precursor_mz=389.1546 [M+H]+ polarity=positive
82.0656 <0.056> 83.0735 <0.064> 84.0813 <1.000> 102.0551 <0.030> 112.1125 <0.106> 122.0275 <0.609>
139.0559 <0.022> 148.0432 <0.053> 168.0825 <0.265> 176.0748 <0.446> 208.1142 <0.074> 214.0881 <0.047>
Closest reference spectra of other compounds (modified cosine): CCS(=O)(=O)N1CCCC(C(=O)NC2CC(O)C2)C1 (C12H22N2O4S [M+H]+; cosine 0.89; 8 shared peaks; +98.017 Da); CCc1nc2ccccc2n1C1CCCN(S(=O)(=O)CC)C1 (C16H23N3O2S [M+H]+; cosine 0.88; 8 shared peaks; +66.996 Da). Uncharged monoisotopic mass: 388.1468. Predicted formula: C17H25FN2O5S. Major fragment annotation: 176.0748 C7H14NO2S+; 122.0275 C3H8NO2S+; 84.0813 C5H10N+. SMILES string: CCS(=O)(=O)N1CCC(N(CCOc2ccccc2F)CC(=O)O)CC1. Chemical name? 2-{[1-(ethanesulfonyl)piperidin-4-yl][2-(2-fluorophenoxy)ethyl]amino}acetic acid. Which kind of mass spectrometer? Bruker timsTOF Pro 2. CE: 40 eV. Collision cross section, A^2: 188.8.
